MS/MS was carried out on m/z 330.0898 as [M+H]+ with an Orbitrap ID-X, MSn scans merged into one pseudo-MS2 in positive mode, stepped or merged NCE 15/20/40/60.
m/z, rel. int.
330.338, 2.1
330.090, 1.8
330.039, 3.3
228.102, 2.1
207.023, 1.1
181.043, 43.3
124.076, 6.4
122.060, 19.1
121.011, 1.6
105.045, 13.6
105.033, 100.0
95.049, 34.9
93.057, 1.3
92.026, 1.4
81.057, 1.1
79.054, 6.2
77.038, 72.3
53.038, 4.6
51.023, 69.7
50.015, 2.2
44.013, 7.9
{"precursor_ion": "C16H16N3O3S+", "fragments": "181.043 C8H9N2OS+; 124.076 C7H10NO+; 122.060 C7H8NO+; 105.045 C6H5N2+; 105.033 C7H5O+; 95.049 C6H7O+; 77.038 C6H5+; 44.013 CH2NO+", "formula": "C16H15N3O3S", "groups": "amide; methoxy; urea; benzene ring", "smiles": "COc1cccc(NC(=O)NC(=S)NC(=O)c2ccccc2)c1"}
